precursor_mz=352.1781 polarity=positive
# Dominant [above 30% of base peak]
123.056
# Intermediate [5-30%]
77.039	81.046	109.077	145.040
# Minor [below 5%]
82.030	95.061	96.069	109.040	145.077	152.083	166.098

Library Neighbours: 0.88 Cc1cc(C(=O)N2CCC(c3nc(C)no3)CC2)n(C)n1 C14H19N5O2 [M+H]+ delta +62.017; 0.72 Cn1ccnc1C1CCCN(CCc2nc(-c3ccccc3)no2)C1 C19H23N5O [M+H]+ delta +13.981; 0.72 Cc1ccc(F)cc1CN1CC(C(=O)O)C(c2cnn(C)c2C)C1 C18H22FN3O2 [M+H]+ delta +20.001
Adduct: [M+H]+
Candidate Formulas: C16H30FNO2S2 (+1.8 ppm), C13H23F2N5O4 (-2.8 ppm), C19H21N5O2 (+3.7 ppm), C16H25ClF3N3 (+5.4 ppm), C18H25NO6 (+7.5 ppm); 38 CHNOPSFCl formulas within 10 ppm
Formula: C19H21N5O2
Diagnostic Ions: 77.039 = phenyl
Smiles: Cc1cc(C(=O)N2CCC(c3nc(-c4ccccc4)no3)CC2)n(C)n1
Name: 1-(1,3-dimethyl-1H-pyrazole-5-carbonyl)-4-(3-phenyl-1,2,4-oxadiazol-5-yl)piperidine
Instrument: Bruker timsTOF Pro 2
Collision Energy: 60 eV
Ccs: 178.0
